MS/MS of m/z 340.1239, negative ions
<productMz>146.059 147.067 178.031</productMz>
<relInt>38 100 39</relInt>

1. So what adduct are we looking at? [M-H]-
2. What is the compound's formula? C17H19N5OS
3. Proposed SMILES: Cc1ccc(NC(=O)C(C)Sc2nc3nc(C)cc(C)n3n2)cc1
4. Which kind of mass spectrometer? Orbitrap ID-X
5. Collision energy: NCE 60%
